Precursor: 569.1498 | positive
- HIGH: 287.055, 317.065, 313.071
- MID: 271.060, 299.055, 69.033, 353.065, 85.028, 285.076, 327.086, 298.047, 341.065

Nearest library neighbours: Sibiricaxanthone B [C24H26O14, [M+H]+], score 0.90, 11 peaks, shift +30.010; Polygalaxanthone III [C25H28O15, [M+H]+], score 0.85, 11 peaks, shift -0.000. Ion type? [M+H]+. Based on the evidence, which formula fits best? C25H28O15. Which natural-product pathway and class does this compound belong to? Shikimates and Phenylpropanoids / Xanthones / Plant xanthones. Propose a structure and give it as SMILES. COc1cc2c(=O)c3c(O)c(C4OC(CO)C(O)C(O)C4OC4OCC(O)(CO)C4O)c(O)cc3oc2cc1O. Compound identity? Polygalaxanthone XI. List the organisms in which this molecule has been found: Polygala tenuifolia. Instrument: Orbitrap ID-X. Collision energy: NCE 60.
